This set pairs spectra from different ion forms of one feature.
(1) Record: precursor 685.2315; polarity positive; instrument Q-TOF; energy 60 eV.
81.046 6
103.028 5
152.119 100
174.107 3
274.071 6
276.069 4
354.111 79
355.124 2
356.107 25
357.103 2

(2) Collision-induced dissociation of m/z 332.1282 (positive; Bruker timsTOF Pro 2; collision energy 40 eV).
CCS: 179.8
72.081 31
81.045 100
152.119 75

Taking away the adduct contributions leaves 331.1211 from 685.2315 as [2M+Na]+; 331.1209 from 332.1282 as [M+H]+.
Q: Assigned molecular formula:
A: C16H18ClN5O
Q: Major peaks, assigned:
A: from the [2M+Na]+ precursor, 274.071 C13H9N5NaO+; 152.119 C8H14N3+; 103.028 C6H3N2+; 81.046 C4H5N2+
Q: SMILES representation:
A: CCCN(Cc1cc[nH]n1)Cc1nnc(-c2ccccc2Cl)o1
Q: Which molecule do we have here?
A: {[5-(2-chlorophenyl)-1,3,4-oxadiazol-2-yl]methyl}(propyl)[(1H-pyrazol-3-yl)methyl]amine
